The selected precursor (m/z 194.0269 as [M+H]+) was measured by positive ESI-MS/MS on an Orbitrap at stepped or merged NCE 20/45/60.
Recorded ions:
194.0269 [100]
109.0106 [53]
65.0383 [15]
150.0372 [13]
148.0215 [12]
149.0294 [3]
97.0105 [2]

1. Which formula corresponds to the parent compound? C9H7NO2S
2. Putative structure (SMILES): n1c(C)sc2cc(C(=O)O)ccc12
